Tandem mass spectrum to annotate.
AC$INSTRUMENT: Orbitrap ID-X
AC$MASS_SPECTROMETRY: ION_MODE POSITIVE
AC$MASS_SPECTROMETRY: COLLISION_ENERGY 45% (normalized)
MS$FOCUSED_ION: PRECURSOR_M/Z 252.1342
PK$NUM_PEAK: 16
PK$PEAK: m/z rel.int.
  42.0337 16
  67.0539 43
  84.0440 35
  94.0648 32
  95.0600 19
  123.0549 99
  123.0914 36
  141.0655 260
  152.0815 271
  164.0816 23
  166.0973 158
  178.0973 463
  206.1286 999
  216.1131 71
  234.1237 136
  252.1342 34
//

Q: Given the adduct [M+H]+, what is the neutral mass? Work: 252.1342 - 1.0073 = 251.1269 Da.
Even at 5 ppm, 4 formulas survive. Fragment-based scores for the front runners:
C12H17N3O3 -0.3 ppm, 97%
C7H18ClN7O +3.1 ppm, 43%
C9H18FN3O4 -4.8 ppm, 9%
Checked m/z 206.1286 again - fits C11H16N3O+ under C12H17N3O3, nothing fits under C7H18ClN7O.
Preferred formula C12H17N3O3 -- -0.3 ppm, RDBE 6, strongest fragment support.
Fragment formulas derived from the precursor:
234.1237 C12H16N3O2+, loss of water (H2O)
206.1286 C11H16N3O+, loss of formic acid (or H2O + CO) (CH2O2)
178.0973 C9H12N3O+, loss of C3H6O2
166.0973 C8H12N3O+, loss of C4H6O2
152.0815 C7H10N3O+, loss of C5H8O2
Cleaved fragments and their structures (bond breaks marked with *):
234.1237 *C(=O)C1CCCN(c2nc(C)cc(OC)n2)C1
206.1286 *C1CCCN(c2nc(C)cc(OC)n2)C1
Answer: 1-(4-methoxy-6-methylpyrimidin-2-yl)piperidine-3-carboxylic acid; C12H17N3O3; COc1cc(C)nc(N2CCCC(C(=O)O)C2)n1
